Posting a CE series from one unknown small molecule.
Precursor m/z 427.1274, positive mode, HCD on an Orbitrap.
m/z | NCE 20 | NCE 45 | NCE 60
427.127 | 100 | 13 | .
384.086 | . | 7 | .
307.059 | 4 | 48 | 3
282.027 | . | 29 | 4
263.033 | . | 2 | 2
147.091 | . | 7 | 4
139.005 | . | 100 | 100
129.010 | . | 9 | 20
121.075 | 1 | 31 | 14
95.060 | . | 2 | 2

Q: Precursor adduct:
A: [M+H]+
Q: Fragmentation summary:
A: 307.059 C13H12ClN4O3+; 121.075 C7H9N2+
Q: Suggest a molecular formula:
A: C20H19ClN6O3
Q: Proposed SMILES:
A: Cn1c(=O)c(C(=O)N2CCN(c3ccccn3)CC2)nn(-c2ccc(Cl)cc2)c1=O
